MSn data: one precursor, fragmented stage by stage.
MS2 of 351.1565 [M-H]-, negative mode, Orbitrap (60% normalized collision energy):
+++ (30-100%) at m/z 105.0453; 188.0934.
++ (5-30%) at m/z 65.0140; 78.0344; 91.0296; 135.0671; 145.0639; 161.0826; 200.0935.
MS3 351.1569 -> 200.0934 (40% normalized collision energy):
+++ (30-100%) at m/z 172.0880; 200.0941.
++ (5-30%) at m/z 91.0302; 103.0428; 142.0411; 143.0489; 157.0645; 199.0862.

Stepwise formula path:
C18H19N6O2- -(C8H9NO2)-> C10H10N5-
1. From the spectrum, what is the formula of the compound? C18H20N6O2
2. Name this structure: 3-ethyl-5-[5-(4-methoxybenzoyl)-2H,4H,5H,6H,7H-pyrazolo[4,3-c]pyridin-7-yl]-4H-1,2,4-triazole
3. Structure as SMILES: CCc1nc(C2CN(C(=O)c3ccc(OC)cc3)Cc3cn[nH]c32)n[nH]1
